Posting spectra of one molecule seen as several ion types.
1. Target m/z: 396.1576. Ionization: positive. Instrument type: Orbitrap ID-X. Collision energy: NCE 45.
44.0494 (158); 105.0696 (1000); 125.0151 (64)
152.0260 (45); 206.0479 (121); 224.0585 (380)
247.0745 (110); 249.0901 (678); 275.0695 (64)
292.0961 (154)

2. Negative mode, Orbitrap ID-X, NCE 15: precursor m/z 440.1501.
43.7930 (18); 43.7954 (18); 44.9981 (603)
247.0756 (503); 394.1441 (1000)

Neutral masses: 395.1503 from 396.1576 as [M+H]+, 395.1519 from 440.1501 as [M+HCOO]-.
Chemical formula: C21H22ClN5O. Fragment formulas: from the [M+HCOO]- precursor, 394.1441 C21H21ClN5O-; 247.0756 C12H12ClN4-. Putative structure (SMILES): CC(NC(=O)N1CCn2c(Cc3ccccc3Cl)nnc2C1)c1ccccc1.
